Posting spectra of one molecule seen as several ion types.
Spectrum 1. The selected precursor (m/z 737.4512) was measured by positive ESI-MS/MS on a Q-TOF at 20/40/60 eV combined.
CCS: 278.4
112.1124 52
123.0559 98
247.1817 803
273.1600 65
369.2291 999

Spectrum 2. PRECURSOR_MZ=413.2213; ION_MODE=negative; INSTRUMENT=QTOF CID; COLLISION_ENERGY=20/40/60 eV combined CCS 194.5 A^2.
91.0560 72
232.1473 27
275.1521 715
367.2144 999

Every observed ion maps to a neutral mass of 368.2220 from 737.4512 as [2M+H]+; 368.2231 from 413.2213 as [M+HCOO]-.
Provide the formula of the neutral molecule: C21H28N4O2. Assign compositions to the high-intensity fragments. from the [2M+H]+ precursor, 369.2291 C21H29N4O2+; 273.1600 C16H21N2O2+; 247.1817 C15H23N2O+; 123.0559 C6H7N2O+; 112.1124 C7H14N+. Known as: rac-N-{2-[(3R,4R)-1-(5-ethyl-1H-pyrazole-4-carbonyl)-4-methylpyrrolidin-3-yl]ethyl}-2-phenylacetamide. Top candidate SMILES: CCc1[nH]ncc1C(=O)N1CC(C)C(CCNC(=O)Cc2ccccc2)C1.
